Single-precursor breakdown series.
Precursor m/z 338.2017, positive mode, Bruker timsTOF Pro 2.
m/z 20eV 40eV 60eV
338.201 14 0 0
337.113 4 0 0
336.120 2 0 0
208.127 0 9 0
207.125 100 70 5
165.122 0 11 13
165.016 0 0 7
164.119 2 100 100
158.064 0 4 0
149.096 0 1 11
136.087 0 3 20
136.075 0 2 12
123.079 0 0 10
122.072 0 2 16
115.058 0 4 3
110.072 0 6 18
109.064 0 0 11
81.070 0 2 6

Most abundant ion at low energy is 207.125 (C10H15N4O+); at high energy it is 164.119 (C9H14N3+).
- The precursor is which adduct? [M+H]+
- What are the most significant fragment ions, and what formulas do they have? 207.125 C10H15N4O+; 164.119 C9H14N3+; 136.087 C7H10N3+; 136.075 C8H10NO+; 122.072 C6H8N3+; 110.072 C5H8N3+; 109.064 C7H9O+
- what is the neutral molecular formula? C16H27N5OS
- SMILES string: CC1CN(C(=O)NC(c2nnc3n2CCC3)C(C)C)CC(C)S1
- State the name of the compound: 2,6-dimethyl-N-(2-methyl-1-{5H,6H,7H-pyrrolo[2,1-c][1,2,4]triazol-3-yl}propyl)thiomorpholine-4-carboxamide
